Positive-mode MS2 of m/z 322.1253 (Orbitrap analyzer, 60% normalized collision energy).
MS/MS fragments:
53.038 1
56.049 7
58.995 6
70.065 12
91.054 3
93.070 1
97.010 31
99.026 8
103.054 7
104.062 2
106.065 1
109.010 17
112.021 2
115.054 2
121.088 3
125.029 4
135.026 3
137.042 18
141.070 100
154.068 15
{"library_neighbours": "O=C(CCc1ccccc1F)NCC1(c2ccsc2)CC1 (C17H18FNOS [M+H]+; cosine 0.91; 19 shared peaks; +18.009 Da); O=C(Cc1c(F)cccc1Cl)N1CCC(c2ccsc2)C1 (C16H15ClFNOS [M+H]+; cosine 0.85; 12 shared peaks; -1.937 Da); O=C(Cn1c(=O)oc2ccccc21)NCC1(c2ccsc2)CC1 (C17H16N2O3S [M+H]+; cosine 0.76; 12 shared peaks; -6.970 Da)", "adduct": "[M+H]+", "formula": "C20H19NOS", "fragments": "154.068 C8H12NS+; 141.070 C11H9+; 137.042 C8H9S+; 125.029 C6H7NS+; 109.010 C6H5S+; 97.010 C5H5S+; 70.065 C4H8N+; 56.049 C3H6N+", "smiles": "O=C(Cc1cccc2ccccc12)NCC1(c2ccsc2)CC1"}
